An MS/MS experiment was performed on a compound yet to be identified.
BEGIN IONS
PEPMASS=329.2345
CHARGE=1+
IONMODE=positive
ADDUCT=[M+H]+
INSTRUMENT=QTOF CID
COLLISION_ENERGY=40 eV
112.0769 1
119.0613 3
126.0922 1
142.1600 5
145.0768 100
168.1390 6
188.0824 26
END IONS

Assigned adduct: [M+H]+. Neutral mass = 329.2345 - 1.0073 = 328.2272 Da.
Tolerance 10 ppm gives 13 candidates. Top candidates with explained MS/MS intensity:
C11H30ClFN8 +1.9 ppm, 22%
C19H28N4O +2.8 ppm, 100%
C9H26F2N10O +4.0 ppm, 22%
C14H28F4N4 +6.7 ppm, 22%
C12H25FN10 +7.5 ppm, 28%
C12H25FN10 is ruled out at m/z 126.0922, a fragment that C19H28N4O explains as C7H12NO+.
Most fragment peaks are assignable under C19H28N4O, so it is kept (+2.8 ppm, RDBE 8).
Sub-formulas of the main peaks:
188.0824 C10H10N3O+, loss of C9H19N
168.1390 C10H18NO+, loss of C9H11N3
145.0768 C9H9N2+, loss of C10H20N2O
142.1600 C9H20N+, loss of C10H9N3O
Possible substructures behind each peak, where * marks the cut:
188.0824 *C(=O)NCc1cn2cc(C)ccc2n1
168.1390 *C(=O)N1CCCC1CC(C)(C)C
145.0768 *Cc1cn2cc(C)ccc2n1
142.1600 *N1CCCC1CC(C)(C)C
Spectrum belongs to 2-(2,2-dimethylpropyl)-N-({6-methylimidazo[1,2-a]pyridin-2-yl}methyl)pyrrolidine-1-carboxamide (C19H28N4O); structure given as Cc1ccc2nc(CNC(=O)N3CCCC3CC(C)(C)C)cn2c1.
